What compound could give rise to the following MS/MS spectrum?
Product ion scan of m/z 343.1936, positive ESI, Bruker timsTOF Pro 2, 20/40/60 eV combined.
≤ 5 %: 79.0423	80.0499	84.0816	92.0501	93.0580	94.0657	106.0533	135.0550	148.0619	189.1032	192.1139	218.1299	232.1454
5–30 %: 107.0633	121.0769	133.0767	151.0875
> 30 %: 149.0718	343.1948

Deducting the [M+H]+ adduct from the precursor gives 343.1936 - 1.0073 = 342.1863 Da.
Of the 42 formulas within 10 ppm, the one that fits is C19H23FN4O (+2.1 ppm, RDBE 10).
Formulas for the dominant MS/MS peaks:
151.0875 C8H11N2O+, loss of C11H13FN2
149.0718 C8H9N2O+, loss of C11H15FN2
Likely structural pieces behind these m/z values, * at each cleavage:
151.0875 *C(=O)c1cnccc1N(C)C
149.0718 *C(=O)c1cnccc1N(C)C
The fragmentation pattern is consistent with CN(C)c1ccncc1C(=O)N1CCC(Nc2ccc(F)cc2)CC1, formula C19H23FN4O.
